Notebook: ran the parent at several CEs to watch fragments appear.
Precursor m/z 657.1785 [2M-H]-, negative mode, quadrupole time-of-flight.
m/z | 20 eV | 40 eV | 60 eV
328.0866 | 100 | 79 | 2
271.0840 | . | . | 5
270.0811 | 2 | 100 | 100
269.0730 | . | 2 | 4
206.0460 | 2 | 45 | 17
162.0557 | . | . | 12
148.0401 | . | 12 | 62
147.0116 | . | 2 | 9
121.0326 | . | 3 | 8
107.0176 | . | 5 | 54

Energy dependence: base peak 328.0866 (C14H18NO6S-) at low CE -> 270.0811 (C12H16NO4S-) at high CE.
- Determine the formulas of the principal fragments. 328.0866 C14H18NO6S-; 270.0811 C12H16NO4S-; 206.0460 C10H8NO4-; 162.0557 C9H8NO2-; 148.0401 C8H6NO2-; 107.0176 C3H7O2S-
- Which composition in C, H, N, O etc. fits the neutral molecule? C14H19NO6S
- Which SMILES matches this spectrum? Cc1cc(OCC(=O)O)ccc1NC(=O)CS(=O)(=O)C(C)C
- Substance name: 2-{3-methyl-4-[2-(propane-2-sulfonyl)acetamido]phenoxy}acetic acid
